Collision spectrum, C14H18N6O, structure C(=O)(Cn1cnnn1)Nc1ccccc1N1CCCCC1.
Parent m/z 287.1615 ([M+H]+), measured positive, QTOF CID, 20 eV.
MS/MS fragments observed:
**+++, above 30% of base peak** 173.107; 175.123; 202.134; 242.129; 244.145
**++, 5-30%** 85.040; 87.056; 171.093; 185.108; 186.115; 187.122; 199.123; 200.120; 201.104; 214.133; 241.146; 259.154
Collision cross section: 164.1
